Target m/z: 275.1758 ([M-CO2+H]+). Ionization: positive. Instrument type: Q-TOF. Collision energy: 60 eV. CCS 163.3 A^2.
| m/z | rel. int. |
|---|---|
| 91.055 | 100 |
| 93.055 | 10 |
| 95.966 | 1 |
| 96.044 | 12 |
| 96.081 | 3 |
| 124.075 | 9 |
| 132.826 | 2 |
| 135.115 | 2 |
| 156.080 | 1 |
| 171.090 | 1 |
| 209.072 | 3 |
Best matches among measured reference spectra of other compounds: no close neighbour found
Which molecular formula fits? C17H22N2O4
Count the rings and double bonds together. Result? 8
Propose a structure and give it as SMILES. O=C(c1occ2c1CCC2)N1CCC2(CC1)CC(O)CNC2=O
